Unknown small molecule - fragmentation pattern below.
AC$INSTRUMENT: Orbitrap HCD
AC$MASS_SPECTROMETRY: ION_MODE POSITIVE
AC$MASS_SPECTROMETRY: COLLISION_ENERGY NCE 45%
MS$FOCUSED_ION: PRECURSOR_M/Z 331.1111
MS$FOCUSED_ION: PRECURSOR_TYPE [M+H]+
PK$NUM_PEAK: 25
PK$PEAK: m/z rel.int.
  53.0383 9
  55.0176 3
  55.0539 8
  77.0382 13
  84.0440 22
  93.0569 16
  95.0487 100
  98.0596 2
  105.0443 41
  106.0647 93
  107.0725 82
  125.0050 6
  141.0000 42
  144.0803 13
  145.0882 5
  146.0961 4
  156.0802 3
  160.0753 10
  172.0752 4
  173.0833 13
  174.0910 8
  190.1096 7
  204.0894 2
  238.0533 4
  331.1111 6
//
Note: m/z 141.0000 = C6H5O2S+
Which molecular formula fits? C17H18N2O3S
Identify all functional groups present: lactam, sulfonamide, benzene ring
Write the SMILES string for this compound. S(=O)(=O)(NCC1CC(=O)N(c2ccccc2)C1)c1ccccc1
